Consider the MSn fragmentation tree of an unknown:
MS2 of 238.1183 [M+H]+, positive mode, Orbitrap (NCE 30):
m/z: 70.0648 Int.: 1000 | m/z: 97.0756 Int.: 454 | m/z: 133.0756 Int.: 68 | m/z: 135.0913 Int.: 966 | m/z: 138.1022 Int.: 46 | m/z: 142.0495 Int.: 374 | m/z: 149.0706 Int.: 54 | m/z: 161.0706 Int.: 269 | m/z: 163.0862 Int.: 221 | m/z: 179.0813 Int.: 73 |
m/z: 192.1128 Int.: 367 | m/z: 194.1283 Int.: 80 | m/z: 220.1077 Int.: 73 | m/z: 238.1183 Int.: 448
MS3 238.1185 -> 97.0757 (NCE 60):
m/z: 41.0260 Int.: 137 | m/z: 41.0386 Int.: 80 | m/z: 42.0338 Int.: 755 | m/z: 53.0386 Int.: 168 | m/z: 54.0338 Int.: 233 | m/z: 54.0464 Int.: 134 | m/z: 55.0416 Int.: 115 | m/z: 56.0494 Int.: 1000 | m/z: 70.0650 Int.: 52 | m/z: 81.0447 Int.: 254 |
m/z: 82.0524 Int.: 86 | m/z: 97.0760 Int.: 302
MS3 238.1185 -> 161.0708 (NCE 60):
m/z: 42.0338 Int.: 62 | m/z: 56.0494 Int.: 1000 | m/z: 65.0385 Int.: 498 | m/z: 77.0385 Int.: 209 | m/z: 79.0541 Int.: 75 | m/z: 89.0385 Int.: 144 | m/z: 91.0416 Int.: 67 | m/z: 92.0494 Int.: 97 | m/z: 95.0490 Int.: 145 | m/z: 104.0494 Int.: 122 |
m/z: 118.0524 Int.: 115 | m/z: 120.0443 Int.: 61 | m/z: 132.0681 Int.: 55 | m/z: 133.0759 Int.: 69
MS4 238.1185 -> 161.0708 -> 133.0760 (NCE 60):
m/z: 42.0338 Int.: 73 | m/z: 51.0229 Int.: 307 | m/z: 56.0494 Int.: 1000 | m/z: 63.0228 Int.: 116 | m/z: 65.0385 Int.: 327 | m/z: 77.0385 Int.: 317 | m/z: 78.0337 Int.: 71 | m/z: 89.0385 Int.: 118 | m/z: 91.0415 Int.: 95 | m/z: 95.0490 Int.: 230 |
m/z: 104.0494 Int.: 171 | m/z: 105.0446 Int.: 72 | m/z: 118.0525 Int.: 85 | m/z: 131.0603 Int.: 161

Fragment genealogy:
C11H16N3O3+ -(C6H7NO3)-> C5H9N2+
C11H16N3O3+ -(C2H7NO2)-> C9H9N2O+ -(CO)-> C8H9N2+
Question: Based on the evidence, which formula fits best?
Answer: C11H15N3O3
Question: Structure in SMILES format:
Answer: Cc1c(C2C(C(=O)O)CC(=O)N2C)cnn1C
